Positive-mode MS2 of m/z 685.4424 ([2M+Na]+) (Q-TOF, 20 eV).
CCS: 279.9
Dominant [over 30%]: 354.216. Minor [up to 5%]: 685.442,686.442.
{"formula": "C19H29N3O2", "fragments": "354.216 C19H29N3NaO2+"}
